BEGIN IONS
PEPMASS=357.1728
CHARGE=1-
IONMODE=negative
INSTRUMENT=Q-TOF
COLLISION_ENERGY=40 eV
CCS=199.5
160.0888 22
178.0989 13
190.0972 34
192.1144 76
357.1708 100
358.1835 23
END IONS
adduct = [M-H]-
neutral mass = 358.1805
formula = C19H23FN4O2
rdbe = 10
smiles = COCc1n[nH]c(C2CN(C(=O)c3ccc(F)c(C)c3)CC2C2CC2)n1
